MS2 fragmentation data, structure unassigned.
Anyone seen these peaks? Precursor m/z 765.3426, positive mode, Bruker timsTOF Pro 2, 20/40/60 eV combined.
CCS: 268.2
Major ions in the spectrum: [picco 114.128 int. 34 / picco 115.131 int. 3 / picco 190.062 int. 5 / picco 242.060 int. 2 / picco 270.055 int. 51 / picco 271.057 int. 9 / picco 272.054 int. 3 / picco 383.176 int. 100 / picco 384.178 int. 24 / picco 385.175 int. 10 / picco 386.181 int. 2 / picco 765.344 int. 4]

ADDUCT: [2M+H]+
FORMULA: C17H26N4O4S
GROUPS: amide, sulfonamide, piperidine, pyrimidine
SMILES: CC1CCCC(C)N1C(=O)Cn1cnc2c(c1=O)CCN(S(C)(=O)=O)C2
